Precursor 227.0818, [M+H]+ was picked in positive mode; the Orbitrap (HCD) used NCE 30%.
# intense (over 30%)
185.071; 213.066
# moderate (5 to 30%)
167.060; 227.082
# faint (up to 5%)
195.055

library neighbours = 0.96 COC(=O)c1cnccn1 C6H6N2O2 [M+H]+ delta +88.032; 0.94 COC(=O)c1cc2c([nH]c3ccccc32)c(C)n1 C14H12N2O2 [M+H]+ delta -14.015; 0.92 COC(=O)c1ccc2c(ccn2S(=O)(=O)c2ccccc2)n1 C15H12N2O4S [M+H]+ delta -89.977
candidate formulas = C5H12ClFN6O (0.0 ppm), C13H10N2O2 (+1.3 ppm), C10H14ClF3 (+4.0 ppm); 7 CHNOPSFCl formulas within 5 ppm
formula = C13H10N2O2
fragments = 213.066 C12H9N2O2+, 185.071 C11H9N2O+, 167.060 C11H7N2+
np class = Alkaloids / Tryptophan alkaloids
smiles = COC(=O)c1nccc2c1[nH]c1ccccc12
name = Methyl 9H-pyrido(3,4-b)indole-1-carboxylate
main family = Simaroubaceae
